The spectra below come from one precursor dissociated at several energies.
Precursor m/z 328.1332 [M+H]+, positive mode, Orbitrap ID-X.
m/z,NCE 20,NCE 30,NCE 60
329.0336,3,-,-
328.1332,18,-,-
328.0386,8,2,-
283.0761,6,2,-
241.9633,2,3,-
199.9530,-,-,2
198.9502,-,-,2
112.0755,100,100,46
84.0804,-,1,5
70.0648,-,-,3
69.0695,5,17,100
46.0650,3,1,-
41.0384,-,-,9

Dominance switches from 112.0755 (C6H10NO+) to 69.0695 (C5H9+) across the collision energy range.
What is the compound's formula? C14H21N3O4S. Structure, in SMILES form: CN(C)S(=O)(=O)Nc1cccc(OC(=O)N2CCCCC2)c1. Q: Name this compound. 3-((Dimethylsulfamoyl)amino)phenyl piperidine-1-carboxylate.
